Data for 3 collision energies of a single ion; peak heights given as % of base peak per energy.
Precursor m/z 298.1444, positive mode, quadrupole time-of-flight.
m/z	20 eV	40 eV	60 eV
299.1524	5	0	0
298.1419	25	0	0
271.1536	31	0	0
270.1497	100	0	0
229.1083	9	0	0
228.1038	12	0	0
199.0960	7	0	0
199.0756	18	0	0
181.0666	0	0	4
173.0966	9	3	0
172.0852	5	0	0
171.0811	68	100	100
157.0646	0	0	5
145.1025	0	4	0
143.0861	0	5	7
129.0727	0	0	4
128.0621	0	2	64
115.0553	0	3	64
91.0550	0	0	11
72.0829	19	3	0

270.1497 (C17H20NO2+) dominates at low energy and 171.0811 (C12H11O+) at high energy.
1. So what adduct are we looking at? [M+H-NH3]+
2. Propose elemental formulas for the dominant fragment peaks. 270.1497 C17H20NO2+, 199.0756 C13H11O2+, 171.0811 C12H11O+, 128.0621 C10H8+, 115.0553 C9H7+, 91.0550 C7H7+
3. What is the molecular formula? C18H22N2O3
4. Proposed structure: CC(C)(CNC(=O)Cc1coc2cc3c(cc12)CCC3)C(N)=O
